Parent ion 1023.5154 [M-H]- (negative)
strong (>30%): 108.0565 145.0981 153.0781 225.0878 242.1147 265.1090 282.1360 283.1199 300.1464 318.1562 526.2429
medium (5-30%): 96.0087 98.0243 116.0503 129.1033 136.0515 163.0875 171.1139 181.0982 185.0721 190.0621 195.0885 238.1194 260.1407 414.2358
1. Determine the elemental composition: C50H68N14O10
2. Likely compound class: Amino acids, peptides, and analogues
3. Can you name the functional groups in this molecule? carboxylic acid; amide; lactam; guanidine; benzene ring; indole; imidazole
4. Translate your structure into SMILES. CCCCC(NC(C)=O)C(=O)NC1CC(=O)NCCCCC(C(=O)O)NC(=O)C(Cc2c[nH]c3ccccc23)NC(=O)C(CCCN=C(N)N)NC(=O)C(Cc2ccccc2)NC(=O)C(Cc2cnc[nH]2)NC1=O
5. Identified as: Bremelanotide
6. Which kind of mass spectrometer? Orbitrap ID-X
7. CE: NCE 45
